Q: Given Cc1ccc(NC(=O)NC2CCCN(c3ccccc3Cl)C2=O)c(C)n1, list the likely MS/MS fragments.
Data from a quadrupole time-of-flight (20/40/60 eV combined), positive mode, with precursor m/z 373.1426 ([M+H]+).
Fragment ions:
|Product m/z|height|
|---:|---:|
|121.0765|7|
|149.0715|100|
|180.0579|3|
|225.0795|11|
CCS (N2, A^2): 189.9
